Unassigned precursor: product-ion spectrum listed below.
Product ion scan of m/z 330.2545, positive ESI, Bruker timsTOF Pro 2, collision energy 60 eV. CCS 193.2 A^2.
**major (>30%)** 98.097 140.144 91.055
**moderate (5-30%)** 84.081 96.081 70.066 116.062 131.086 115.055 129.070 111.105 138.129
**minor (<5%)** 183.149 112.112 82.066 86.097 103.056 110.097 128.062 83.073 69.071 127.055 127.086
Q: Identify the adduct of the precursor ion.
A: [M+H]+
Q: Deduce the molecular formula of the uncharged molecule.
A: C20H31N3O
Q: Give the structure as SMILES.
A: CCCCN1CCC(NC(=O)NC2CC(c3ccccc3)C2)CC1
